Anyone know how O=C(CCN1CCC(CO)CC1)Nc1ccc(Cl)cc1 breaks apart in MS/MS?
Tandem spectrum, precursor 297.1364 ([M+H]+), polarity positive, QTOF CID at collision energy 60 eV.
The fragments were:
strong (>30%): 128.108 [C7H14NO+] 83.049 [C5H7O+] 110.097 [C7H12N+] 68.049 [C4H6N+]
medium (5-30%): 105.070 [C8H9+] 67.054 [C5H7+] 95.073 [C6H9N+] 79.054 [C6H7+] 82.065 [C5H8N+] 94.065 [C6H8N+] 77.038 [C6H5+] 108.081 [C7H10N+] 70.065 [C4H8N+] 98.097 [C6H12N+] 85.065 [C5H9O+] 97.065 [C6H9O+] 81.070 [C6H9+]
weak (<5%): 96.081 [C6H10N+] 93.070 [C7H9+] 65.038 [C5H5+]
CCS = 175.5
